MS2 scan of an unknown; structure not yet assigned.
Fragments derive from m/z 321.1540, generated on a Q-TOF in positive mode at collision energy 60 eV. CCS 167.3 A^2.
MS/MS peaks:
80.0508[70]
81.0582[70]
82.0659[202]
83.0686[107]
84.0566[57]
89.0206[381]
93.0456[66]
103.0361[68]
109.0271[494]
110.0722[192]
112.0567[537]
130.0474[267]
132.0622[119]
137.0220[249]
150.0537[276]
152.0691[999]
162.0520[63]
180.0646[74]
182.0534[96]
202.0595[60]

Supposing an [M+H]+ ion, M works out to 321.1540 - 1.0073 = 320.1467 Da.
Note: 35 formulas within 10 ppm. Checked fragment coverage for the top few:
C14H23F2N2O2P +0.6 ppm, 95%
C13H19F3N4O2 +2.2 ppm, 98%
C13H22F2N4OS -4.7 ppm, 94%
m/z 180.0646 unexplained by C14H23F2N2O2P; explained by C13H19F3N4O2 as C7H9F3NO+.
Fragments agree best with C13H19F3N4O2, which has 5 rings plus double bonds and a +2.2 ppm error.
Fragment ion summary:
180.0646 C7H9F3NO+, loss of C6H11N3O
152.0691 C6H9F3N+, loss of C7H11N3O2
150.0537 C6H7F3N+, loss of C7H13N3O2
137.0220 C5H4F3O+, loss of C8H16N4O
132.0622 C6H8F2N+, loss of C7H12FN3O2
109.0271 C4H4F3+, loss of C9H16N4O2
103.0361 C5H5F2+, loss of C8H15FN4O2
89.0206 C4H3F2+, loss of C9H17FN4O2
82.0659 C5H8N+, loss of C8H12F3N3O2
Proposed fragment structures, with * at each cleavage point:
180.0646 *C(=O)C1CN(C)CC1C(F)(F)F
152.0691 *C1CN(C)CC1C(F)(F)F
150.0537 *C1CN(C)CC1C(F)(F)F
82.0659 *C1CN(C)CC1*
The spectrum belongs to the C13H19F3N4O2 compound COCCn1ccc(NC(=O)C2CN(C)CC2C(F)(F)F)n1.
